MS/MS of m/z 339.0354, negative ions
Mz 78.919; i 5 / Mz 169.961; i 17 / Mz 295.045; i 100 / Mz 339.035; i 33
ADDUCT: [M-H]-
FORMULA: C14H17BrN2O3
FRAGMENTS: 295.045 C13H16BrN2O-, 169.961 C6H5BrN-, 78.919 Br-
RDBE: 7
SMILES: C(=O)(O)CC1CCCCN1C(=O)c1cncc(Br)c1C
INSTRUMENT: Bruker timsTOF Pro 2
COLLISION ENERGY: 20 eV
CCS: 170.0
